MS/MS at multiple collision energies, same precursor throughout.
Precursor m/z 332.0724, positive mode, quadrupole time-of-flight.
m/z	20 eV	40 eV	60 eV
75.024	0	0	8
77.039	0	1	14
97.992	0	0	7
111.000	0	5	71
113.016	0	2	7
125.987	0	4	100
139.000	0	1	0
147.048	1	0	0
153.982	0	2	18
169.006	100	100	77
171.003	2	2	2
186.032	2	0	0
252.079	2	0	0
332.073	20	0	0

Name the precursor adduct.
[M+H]+
Major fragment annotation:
169.006 C8H6ClO2+; 153.982 C7H3ClO2+; 111.000 C6H4Cl+; 77.039 C6H5+
Which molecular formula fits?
C14H18ClNO4S
Predicted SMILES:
COc1cc(Cl)ccc1C(=O)NCC1(CS(C)(=O)=O)CC1
